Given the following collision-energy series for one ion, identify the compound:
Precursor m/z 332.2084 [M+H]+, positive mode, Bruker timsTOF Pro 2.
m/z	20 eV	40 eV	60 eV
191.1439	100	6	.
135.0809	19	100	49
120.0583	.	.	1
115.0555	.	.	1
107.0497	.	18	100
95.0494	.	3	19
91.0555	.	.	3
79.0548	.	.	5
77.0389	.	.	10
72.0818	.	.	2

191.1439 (C13H19O+) dominates at low energy and 107.0497 (C7H7O+) at high energy.
Molecular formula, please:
C17H25N5O2
Candidate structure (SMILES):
CC(C)COc1ccc(C(C)(C)C(=O)N(C)Cc2nnn[nH]2)cc1
